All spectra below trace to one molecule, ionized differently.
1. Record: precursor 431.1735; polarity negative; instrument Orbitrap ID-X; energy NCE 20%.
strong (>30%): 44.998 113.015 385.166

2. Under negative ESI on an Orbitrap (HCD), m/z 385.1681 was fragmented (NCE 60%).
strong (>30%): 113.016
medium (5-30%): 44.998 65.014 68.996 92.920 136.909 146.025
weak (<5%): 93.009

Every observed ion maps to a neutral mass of 386.1753 from 431.1735 as [M+HCOO]-; 386.1754 from 385.1681 as [M-H]-.
Question: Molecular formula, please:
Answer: C20H23FN4O3
Question: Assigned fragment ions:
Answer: from the [M+HCOO]- precursor, 385.166 C20H22FN4O3-, 113.015 C7HN2-
Question: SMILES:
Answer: COc1cccc(NC(=O)N2CC3CCCC3(COc3ncc(F)cn3)C2)c1
